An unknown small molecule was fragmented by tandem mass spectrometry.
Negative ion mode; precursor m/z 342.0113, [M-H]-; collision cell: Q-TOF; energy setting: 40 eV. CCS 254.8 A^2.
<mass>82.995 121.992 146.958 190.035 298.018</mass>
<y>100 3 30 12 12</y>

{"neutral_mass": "343.0184", "fragments": "146.958 C4H3O2S2-, 121.992 C2H4NO3S-, 82.995 C4H3S-", "formula": "C13H13NO6S2", "smiles": "O=C(O)c1cc(S(=O)(=O)N2CCOCC2c2ccco2)cs1", "name": "4-{[3-(furan-2-yl)morpholin-4-yl]sulfonyl}thiophene-2-carboxylic acid"}
